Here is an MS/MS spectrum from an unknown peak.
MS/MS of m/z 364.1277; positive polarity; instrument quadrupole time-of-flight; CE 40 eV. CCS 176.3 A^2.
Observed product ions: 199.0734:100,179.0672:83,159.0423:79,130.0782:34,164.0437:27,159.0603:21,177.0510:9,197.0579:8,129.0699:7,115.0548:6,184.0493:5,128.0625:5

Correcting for [M+H]+, the parent compound comes out at 364.1277 - 1.0073 = 363.1204 Da.
Got 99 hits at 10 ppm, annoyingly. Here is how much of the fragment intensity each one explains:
C13H14FN9O3 +0.2 ppm, 100%
C15H17F4N3O3 -0.5 ppm, 100%
C18H16F3N3O2 +2.6 ppm, 100%
C16H13N9O2 +3.3 ppm, 100%
Both C18H16F3N3O2 and C16H13N9O2 account for the product ions equally. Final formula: C18H16F3N3O2 (+2.6 ppm, RDBE 11).
Fragment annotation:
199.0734 C11H10F3+, loss of C7H7N3O2
179.0672 C11H9F2+, loss of C7H8FN3O2
177.0510 C11H7F2+, loss of C7H10FN3O2
159.0603 C11H8F+, loss of C7H9F2N3O2
159.0423 C8H6F3+, loss of C10H11N3O2
Annotated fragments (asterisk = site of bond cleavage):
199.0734 *C(c1cccc(C(F)(F)F)c1)C1CC1
159.0423 *C(*)c1cccc(C(F)(F)F)c1
Here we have [(S)-cyclopropyl[3-(trifluoromethyl)phenyl]methyl]({[3-(furan-2-yl)-1,2,4-oxadiazol-5-yl]methyl})amine, C18H16F3N3O2, whose SMILES is c1ccc(-c2noc(CNC(c3cccc(C(F)(F)F)c3)C3CC3)n2)o1.
